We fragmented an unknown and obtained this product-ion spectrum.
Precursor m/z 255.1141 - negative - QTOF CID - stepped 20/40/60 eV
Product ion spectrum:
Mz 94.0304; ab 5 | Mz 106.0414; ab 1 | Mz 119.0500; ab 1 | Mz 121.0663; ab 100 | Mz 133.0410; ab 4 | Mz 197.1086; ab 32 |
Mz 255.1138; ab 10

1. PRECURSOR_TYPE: [M-H]-
2. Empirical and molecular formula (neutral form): C15H16N2O2
3. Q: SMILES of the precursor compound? Cc1ccc(OCC(=O)Nc2cccnc2)c(C)c1
